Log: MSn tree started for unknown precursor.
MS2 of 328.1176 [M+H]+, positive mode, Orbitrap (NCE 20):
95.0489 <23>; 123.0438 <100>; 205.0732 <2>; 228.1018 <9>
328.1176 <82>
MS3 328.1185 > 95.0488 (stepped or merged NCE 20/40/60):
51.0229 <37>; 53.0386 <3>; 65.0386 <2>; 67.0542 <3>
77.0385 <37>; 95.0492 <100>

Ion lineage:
C18H18NO5+ -(C12H11NO4)-> C6H7O+
{"formula": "C18H17NO5", "smiles": "COc1ccccc1Oc1ccc(N2CC(C(=O)O)CC2=O)cc1"}
